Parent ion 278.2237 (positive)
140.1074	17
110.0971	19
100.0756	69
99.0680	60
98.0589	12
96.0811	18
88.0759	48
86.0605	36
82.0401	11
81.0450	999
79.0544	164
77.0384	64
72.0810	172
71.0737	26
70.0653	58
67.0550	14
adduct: [M+H]+
formula: C16H27N3O
fragments: 100.0756 C5H10NO+, 81.0450 C4H5N2+, 79.0544 C6H7+, 77.0384 C6H5+, 72.0810 C4H10N+
rdbe: 5
groups: tertiary amine; imidazole
smiles: CC(C)n1ccnc1CN1CCOCC(C2CCC2)C1
name: 6-cyclobutyl-4-{[1-(propan-2-yl)-1H-imidazol-2-yl]methyl}-1,4-oxazepane
instrument: Bruker timsTOF Pro 2
collision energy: 60 eV
ccs: 167.6
